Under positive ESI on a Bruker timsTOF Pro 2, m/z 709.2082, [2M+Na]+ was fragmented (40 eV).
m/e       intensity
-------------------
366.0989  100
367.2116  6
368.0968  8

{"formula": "C15H21NO6S", "precursor_ion": "C30H42N2NaO12S2+", "fragments": "366.0989 C15H21NNaO6S+"}
